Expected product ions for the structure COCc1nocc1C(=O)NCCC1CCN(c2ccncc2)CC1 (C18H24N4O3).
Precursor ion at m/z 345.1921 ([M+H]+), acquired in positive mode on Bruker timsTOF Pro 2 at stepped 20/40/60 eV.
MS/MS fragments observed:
{345.194(100);301.167(3);285.172(30);283.156(3);250.192(3);232.145(30);206.166(30);204.150(5);189.139(18);175.123(9);161.108(6);147.092(4);133.077(5);121.077(5);120.071(4);107.062(15);95.061(3);80.050(2);79.042(3)}
Collision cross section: 185.1
